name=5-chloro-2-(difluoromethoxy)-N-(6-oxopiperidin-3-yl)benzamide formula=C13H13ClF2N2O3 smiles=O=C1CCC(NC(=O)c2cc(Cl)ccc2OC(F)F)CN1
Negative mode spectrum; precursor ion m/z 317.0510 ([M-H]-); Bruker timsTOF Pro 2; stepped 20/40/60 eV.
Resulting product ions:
   mass/charge        rel_int     Annotation
============================================
       267.054           1.00  C12H12ClN2O3-
       126.996           0.31
       170.002           0.06     C7H5ClNO2-
